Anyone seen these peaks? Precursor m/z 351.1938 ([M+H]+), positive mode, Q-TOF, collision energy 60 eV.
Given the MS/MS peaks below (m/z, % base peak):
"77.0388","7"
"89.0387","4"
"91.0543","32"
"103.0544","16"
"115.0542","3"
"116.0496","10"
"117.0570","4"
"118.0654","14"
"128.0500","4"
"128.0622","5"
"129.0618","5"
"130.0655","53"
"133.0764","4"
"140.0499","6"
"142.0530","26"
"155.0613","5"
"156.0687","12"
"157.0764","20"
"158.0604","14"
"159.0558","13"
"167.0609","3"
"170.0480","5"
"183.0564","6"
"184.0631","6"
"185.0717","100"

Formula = C19H22N6O
Smiles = Cc1ccccc1-n1cc(C(=O)N2CCn3c(nnc3C(C)C)C2)cn1
Name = 1-(2-methylphenyl)-4-[3-(propan-2-yl)-5H,6H,7H,8H-[1,2,4]triazolo[4,3-a]pyrazine-7-carbonyl]-1H-pyrazole
